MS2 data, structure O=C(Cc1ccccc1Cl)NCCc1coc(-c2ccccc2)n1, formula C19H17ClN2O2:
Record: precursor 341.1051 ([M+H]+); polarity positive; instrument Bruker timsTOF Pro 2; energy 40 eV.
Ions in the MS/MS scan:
    Peak m/z    Intensity        label
--------------------------------------
     69.0339           74       C4H5O+
    104.0499          647       C7H6N+
    105.0341          182
    117.0708          211
    125.0158          835      C7H6Cl+
    144.0815          301     C10H10N+
    160.0765          930    C10H10NO+
    172.0766         1000    C11H10NO+
CCS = 176.7
